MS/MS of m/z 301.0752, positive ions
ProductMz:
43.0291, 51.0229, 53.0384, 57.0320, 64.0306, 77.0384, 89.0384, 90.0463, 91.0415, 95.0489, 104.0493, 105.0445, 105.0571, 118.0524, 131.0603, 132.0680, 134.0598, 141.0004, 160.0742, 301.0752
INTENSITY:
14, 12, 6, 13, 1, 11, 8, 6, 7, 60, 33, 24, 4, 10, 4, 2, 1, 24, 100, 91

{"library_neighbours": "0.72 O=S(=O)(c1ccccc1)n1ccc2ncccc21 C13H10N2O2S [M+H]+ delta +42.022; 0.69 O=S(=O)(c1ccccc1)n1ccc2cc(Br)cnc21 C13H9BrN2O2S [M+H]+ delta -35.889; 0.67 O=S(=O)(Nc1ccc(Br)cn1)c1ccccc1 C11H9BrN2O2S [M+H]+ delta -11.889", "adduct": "[M+H]+", "formula": "C14H12N4O2S", "fragments": "160.0742 C8H8N4+; 141.0004 C6H5O2S+; 77.0384 C6H5+", "diagnostic_ions": "77.0384 = phenyl", "groups": "benzene ring", "smiles": "c1cccc(-c2nc(N)n(S(=O)(=O)c3ccccc3)n2)c1", "name": "3-phenyl-1-(phenylsulfonyl)-1H-1,2,4-triazol-5-amine", "instrument": "Orbitrap ID-X, MSn scans merged into one pseudo-MS2", "collision_energy": "NCE 20/30/40/60 merged"}
